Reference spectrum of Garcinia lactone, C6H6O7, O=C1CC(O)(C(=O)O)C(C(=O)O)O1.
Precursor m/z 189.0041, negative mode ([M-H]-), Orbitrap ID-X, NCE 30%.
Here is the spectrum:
{"mz": [55.0184,57.0340,73.0288,75.0082,83.0132,99.0081,101.0238,127.0029,142.9975,145.0134,189.0030], "ab": [4.1,8.6,65.8,2.1,90.2,49.7,2.5,100.0,2.4,2.4,12.1]}
